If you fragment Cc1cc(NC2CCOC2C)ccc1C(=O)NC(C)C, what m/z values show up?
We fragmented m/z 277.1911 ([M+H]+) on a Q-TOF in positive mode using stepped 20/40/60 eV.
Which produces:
85.0650:9[C5H9O+] 91.0544:7[C7H7+] 105.0702:6 106.0658:14[C7H8N+] 108.0812:8[C7H10N+] 130.0661:5[C9H8N+] 131.0732:7[C9H9N+] 134.0607:27[C8H8NO+] 144.0811:7[C10H10N+] 146.0966:8[C10H12N+] 174.1285:7[C12H16N+] 188.1076:9[C12H14NO+] 192.1392:23[C12H18NO+] 218.1184:97[C13H16NO2+] 277.1917:100[C16H25N2O2+]
